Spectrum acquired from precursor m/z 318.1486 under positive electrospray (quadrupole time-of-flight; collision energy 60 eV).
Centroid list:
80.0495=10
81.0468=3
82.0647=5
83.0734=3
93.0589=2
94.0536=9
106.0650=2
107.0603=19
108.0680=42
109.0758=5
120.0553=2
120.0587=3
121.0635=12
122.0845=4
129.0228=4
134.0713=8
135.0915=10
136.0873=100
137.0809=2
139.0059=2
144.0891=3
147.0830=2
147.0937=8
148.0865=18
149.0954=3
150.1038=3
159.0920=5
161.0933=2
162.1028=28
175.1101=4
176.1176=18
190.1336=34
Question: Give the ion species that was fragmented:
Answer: [M+H]+
Question: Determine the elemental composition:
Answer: C16H20ClN5
Question: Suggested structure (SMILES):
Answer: c1cncc(Cl)c1NC1CCN(c2cc(CC)ncn2)CC1
Question: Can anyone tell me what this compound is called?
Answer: 3-chloro-N-[1-(6-ethylpyrimidin-4-yl)piperidin-4-yl]pyridin-4-amine
